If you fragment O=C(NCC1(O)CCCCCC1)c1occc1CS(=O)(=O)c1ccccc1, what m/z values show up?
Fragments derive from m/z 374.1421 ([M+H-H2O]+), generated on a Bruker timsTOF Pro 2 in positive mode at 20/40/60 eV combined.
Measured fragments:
strong (>30%): 109.1015 [C8H13+] 124.0398 [C6H6NO2+] 125.0061 [C6H5OS+] 185.0602 249.0221 [C12H9O4S+] 266.0487 [C12H12NO4S+] 374.1430 [C20H24NO4S+]
medium (5-30%): 67.0545 [C5H7+] 81.0335 [C5H5O+] 97.0109 [C5H5S+] 109.0288 [C6H5O2+] 128.0625 129.0702 136.0398 [C7H6NO2+] 157.0655 232.1334 [C14H18NO2+]
CCS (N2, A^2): 189.7
